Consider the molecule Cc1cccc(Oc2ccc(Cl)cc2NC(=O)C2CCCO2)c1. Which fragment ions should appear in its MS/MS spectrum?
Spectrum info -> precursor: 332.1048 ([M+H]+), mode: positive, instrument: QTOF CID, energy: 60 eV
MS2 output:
```text
[71.0491] 100 C4H7O+,
[77.0390] 3 C6H5+,
[91.0540] 9 C7H7+,
[114.0111] 30 C5H5ClN+,
[127.0184] 14,
[142.0062] 13 C6H5ClNO+
```
CCS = 178.9
